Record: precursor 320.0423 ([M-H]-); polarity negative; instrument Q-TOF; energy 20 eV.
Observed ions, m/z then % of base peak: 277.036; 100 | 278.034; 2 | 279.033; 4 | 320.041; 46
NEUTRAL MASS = 321.0492
FORMULA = C12H11ClF3N3O2
SMILES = O=C(CNc1ccc(Cl)c(C(F)(F)F)c1)N1CCNC1=O
